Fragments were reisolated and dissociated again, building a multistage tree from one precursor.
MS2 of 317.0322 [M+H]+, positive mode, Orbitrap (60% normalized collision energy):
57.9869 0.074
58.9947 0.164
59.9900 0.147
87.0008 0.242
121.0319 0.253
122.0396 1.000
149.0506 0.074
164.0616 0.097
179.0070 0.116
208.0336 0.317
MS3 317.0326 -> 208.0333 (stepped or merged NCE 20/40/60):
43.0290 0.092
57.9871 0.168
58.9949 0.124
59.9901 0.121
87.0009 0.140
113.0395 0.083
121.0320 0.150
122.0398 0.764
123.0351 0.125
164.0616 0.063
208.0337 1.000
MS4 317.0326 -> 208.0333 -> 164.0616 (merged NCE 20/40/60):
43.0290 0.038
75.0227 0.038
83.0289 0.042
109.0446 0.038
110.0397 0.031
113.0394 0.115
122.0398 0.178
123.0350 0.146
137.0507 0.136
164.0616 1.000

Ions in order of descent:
C14H10FN4S2+ -(C5H3NS)-> C9H7FN3S+ -(CS)-> C8H7FN3+
Question: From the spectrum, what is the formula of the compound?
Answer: C14H9FN4S2
Question: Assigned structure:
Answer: Fc1ccc(-c2nnc3n2N=C(c2cccs2)CS3)cc1
